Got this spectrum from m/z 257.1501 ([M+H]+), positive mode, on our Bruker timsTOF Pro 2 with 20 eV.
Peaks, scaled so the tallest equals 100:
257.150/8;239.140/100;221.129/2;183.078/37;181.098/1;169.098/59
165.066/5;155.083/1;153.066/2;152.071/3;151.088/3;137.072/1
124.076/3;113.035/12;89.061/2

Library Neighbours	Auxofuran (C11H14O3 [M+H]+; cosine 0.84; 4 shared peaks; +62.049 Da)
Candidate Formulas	C12H20N2O4 (+2.0 ppm), C13H16N6 (-3.2 ppm), C15H19F3 (-4.1 ppm), C10H17FN6O (-7.7 ppm), C12H23ClF2O (+8.9 ppm); 11 CHNOPSFCl formulas within 10 ppm
Formula	C12H20N2O4
Precursor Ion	C12H21N2O4+
Fragments	239.140 C12H19N2O3+; 183.078 C8H11N2O3+; 169.098 C8H13N2O2+; 165.066 C8H9N2O2+; 113.035 C4H5N2O2+
Neutral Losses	H2O (water) to 239.140
Groups	amide; alcohol
Smiles	CCC(C)c1cc(C(=O)NC(C)(CO)CO)on1
